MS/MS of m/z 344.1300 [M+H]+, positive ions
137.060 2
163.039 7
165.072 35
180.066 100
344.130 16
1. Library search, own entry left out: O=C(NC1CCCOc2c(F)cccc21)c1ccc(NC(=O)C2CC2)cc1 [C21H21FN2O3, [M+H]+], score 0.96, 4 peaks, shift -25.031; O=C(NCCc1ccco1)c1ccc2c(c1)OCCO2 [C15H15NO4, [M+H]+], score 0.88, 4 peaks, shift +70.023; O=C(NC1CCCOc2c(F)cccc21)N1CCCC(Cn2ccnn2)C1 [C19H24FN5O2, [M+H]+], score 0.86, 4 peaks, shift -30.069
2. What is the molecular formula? C19H18FNO4
3. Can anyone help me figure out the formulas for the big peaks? 165.072 C10H10FO+; 163.039 C9H7O3+
4. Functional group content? amide; benzene ring; aryl fluoride
5. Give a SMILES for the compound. O=C(NC1CCCOc2ccc(F)cc21)c1cccc2c1OCCO2
6. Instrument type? Bruker timsTOF Pro 2
7. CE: 20 eV
8. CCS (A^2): 179.5
